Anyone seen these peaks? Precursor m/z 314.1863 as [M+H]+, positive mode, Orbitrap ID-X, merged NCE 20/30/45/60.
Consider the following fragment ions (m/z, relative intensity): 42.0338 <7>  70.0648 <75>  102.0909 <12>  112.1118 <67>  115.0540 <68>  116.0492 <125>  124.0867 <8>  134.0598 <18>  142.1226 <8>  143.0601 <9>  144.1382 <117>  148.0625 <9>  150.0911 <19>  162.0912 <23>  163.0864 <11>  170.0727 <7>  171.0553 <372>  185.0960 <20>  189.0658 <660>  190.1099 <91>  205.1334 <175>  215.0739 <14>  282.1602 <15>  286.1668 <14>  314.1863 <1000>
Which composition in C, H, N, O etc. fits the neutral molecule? C18H23N3O2. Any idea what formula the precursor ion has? C18H24N3O2+. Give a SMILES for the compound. COCCC1CCN(C(=O)c2cc(-c3ccccc3)n[nH]2)CC1. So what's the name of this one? 4-(2-METHOXYETHYL)-1-(3-PHENYL-1H-PYRAZOLE-5-CARBONYL)PIPERIDINE.
